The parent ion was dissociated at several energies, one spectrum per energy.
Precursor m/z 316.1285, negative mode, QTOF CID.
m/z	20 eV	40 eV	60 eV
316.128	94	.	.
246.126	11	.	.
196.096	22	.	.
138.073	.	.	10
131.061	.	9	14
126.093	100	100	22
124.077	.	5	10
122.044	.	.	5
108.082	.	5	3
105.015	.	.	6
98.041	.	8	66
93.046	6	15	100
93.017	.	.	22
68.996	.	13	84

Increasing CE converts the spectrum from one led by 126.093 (C7H12NO-) to one led by 93.046 (C5H5N2-).
Adduct	[M-H]-
Fragments	246.126 C13H16N3O2-, 196.096 C8H13F3NO-, 126.093 C7H12NO-, 93.046 C5H5N2-, 93.017 C3H3F2O-, 68.996 CF3-
Formula	C14H18F3N3O2
Smiles	CC1(C)CN(C(=O)Nc2cccnc2)CC(C)(C(F)(F)F)O1
